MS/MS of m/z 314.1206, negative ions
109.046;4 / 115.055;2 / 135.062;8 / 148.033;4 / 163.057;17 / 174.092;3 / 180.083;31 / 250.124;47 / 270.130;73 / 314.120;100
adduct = [M-H]-
candidate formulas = C18H18FNO3 (+2.6 ppm), C11H26NO5PS (+3.0 ppm), C14H17N7S (+4.0 ppm), C13H21N3O4S (+8.2 ppm); 41 CHNOPSFCl formulas within 10 ppm
formula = C18H18FNO3
smiles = CC(Cc1cccc(F)c1)C(=O)NCc1ccc(C(=O)O)cc1
instrument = Bruker timsTOF Pro 2
collision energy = stepped 20/40/60 eV
ccs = 179.7
